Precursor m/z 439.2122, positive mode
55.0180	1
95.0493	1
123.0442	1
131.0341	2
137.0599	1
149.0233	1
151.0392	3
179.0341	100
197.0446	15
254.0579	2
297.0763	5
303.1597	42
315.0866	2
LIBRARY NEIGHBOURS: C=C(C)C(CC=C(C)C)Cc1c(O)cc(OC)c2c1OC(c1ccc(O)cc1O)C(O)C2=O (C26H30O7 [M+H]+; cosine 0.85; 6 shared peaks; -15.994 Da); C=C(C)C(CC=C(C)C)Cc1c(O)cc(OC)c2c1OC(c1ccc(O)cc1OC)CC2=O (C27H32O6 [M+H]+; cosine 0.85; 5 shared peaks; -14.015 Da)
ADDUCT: [M+H]+
FORMULA: C26H30O6
CLASS: Phenylpropanoids and polyketides > Flavonoids > Flavans
SMILES: C=C(C)C(CC=C(C)C)Cc1c(O)cc(OC)c2c1OC(c1ccc(O)cc1O)CC2=O
NAME: Kurarinone
REPORTED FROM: Sophora flavescens, Megaselia flavescens, Sophora alopecuroides
INSTRUMENT: Orbitrap ID-X
COLLISION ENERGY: merged NCE 20/30/60
